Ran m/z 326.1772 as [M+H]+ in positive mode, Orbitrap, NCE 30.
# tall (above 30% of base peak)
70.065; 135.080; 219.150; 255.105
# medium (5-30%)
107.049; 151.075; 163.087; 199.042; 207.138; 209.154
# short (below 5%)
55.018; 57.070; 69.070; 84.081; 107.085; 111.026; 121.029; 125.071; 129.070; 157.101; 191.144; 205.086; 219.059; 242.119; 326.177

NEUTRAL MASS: 325.1712
PRECURSOR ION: C17H28NO3S+
FRAGMENTS: 255.105 C13H19O3S+, 199.042 C9H11O3S+, 135.080 C9H11O+, 70.065 C4H8N+, 57.070 C4H9+
NEUTRAL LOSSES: C4H9N (pyrrolidine) to 255.105
DIAGNOSTIC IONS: 70.065 = pyrrolinium (proline/pyrrolidine immonium); 57.070 = butyl cation
FORMULA: C17H27NO3S
RDBE: 5
GROUPS: sulfonamide; benzene ring; pyrrolidine
SMILES: CCCCOc1ccc(S(=O)(=O)N2CCCC2)cc1C(C)C
